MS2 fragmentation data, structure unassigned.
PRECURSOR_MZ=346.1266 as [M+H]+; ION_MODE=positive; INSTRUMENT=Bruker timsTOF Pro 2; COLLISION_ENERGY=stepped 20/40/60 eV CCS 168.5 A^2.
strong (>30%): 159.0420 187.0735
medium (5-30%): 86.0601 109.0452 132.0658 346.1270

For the [M+H]+ case the neutral comes to 346.1266 - 1.0073 = 345.1193 Da.
67 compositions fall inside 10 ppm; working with C16H18F3NO4 (+1.5 ppm; RDBE 7).
Identify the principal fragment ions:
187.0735 C10H10F3+, loss of C6H9NO4
132.0658 C5H10NO3+, loss of C11H9F3O
109.0452 C7H6F+, loss of C9H13F2NO4
86.0601 C4H8NO+, loss of C12H11F3O3
Cleaved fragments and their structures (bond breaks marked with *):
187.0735 *C(C)(C)c1cccc(C(F)(F)F)c1
132.0658 *N1CCOC(C(=O)O)C1
86.0601 *C1CN(*)CCO1
The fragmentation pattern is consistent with OC(=O)C1CN(C(=O)C(C)(C)c2cccc(C(F)(F)F)c2)CCO1, formula C16H18F3NO4.
